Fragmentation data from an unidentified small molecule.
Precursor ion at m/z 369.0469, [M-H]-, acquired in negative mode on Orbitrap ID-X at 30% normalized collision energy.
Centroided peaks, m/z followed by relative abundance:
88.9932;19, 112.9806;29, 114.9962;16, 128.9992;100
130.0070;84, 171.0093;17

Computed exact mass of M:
370.0558
Which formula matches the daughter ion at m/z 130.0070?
C3H4N3OS-
Formula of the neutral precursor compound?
C17H14N4O2S2
SMILES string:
NC(=O)CSc1nnc(CN2c3ccccc3Sc3ccccc32)o1
